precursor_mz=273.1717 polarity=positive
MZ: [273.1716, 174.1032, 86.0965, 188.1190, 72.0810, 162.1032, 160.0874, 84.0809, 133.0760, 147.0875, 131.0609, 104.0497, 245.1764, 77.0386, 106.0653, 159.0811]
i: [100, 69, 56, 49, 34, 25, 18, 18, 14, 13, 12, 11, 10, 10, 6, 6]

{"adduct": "[M+H]+", "neutral_mass": "272.1637", "candidate_formulas": "C15H20N4O (+2.6 ppm), C15H28S2 (+4.3 ppm), C10H20F4N4 (+7.4 ppm), C14H24O5 (+7.5 ppm); 11 CHNOPSFCl formulas within 10 ppm", "formula": "C15H20N4O", "rdbe": "8", "groups": "lactam; nitrile; pyridine", "smiles": "CCN1CCCN(c2nc(C)cc(C)c2C#N)CC1=O", "instrument": "Bruker timsTOF Pro 2", "collision_energy": "stepped 20/40/60 eV", "ccs": "161.6"}
